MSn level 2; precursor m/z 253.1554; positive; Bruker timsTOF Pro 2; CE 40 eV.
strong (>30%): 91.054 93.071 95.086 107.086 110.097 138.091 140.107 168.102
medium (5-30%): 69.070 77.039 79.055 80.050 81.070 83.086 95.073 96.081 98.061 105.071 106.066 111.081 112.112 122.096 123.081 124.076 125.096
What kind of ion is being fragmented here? [M+H]+
Formula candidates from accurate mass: C10H21FN2O4 (-1.6 ppm), C13H20N2O3 (+2.9 ppm), C11H25O4P (-3.7 ppm), C12H25ClO3 (-4.4 ppm), C7H21N6O2P (+7.0 ppm); 10 CHNOPSFCl formulas within 10 ppm
What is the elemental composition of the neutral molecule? C13H20N2O3
Major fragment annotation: 168.102 C9H14NO2+; 138.091 C8H12NO+; 110.097 C7H12N+
Structure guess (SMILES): N1(C(=O)C(=O)NC2CC2)CC(C)(C)C2COCC21
Identified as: rac-2-[(3aR,6aS)-3,3-dimethyl-hexahydro-1H-furo[3,4-b]pyrrol-1-yl]-N-cyclopropyl-2-oxoacetamide
